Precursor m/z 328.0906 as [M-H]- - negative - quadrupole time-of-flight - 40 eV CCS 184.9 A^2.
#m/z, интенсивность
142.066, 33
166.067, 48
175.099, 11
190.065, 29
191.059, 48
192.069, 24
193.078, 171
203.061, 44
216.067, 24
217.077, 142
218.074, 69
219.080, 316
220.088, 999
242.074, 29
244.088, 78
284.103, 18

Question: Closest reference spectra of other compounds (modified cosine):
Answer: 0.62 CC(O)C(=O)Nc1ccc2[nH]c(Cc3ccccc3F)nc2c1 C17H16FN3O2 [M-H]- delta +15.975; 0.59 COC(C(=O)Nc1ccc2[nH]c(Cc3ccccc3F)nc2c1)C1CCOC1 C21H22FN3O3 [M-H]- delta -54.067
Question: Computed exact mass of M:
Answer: 329.0976
Question: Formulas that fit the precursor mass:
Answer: C9H15ClF3N7O (0.0 ppm), C17H13F2N3O2 (+0.9 ppm), C13H25Cl2NO2S (-1.3 ppm), C11H23NO6S2 (+3.6 ppm), C12H19F3NO4P (-7.6 ppm); 62 CHNOPSFCl formulas within 10 ppm
Question: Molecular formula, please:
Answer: C17H13F2N3O2
Question: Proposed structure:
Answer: n1(CC(F)F)cc(C=Cc2ccc3cc(C(=O)O)ccc3n2)cn1
Question: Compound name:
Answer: 2-{2-[1-(2,2-difluoroethyl)-1H-pyrazol-4-yl]ethenyl}quinoline-6-carboxylic acid
